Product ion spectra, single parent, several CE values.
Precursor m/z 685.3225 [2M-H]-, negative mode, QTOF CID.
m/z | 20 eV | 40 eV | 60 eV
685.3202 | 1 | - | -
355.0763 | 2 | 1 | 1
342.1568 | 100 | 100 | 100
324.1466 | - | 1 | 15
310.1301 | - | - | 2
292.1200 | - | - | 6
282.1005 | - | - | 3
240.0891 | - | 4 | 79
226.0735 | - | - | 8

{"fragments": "342.1568 C17H20N5O3-; 324.1466 C17H18N5O2-; 240.0891 C12H10N5O-", "formula": "C17H21N5O3", "smiles": "COCCC(C)(O)CNc1nc2c(cnn2-c2ccccc2)c(=O)[nH]1"}
